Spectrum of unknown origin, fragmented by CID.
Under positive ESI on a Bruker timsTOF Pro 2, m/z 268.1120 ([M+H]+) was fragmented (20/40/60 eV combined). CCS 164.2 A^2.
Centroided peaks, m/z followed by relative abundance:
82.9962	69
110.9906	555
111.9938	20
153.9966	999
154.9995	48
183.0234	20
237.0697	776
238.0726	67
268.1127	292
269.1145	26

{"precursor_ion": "C12H18N3O2S+", "fragments": "237.0697 C11H13N2O2S+; 153.9966 C6H4NO2S+; 110.9906 C5H3OS+", "neutral_losses": "CH5N (methylamine) to 237.0697", "formula": "C12H17N3O2S", "smiles": "CNC1CCCN(C(=O)c2ccc(C(N)=O)s2)C1"}
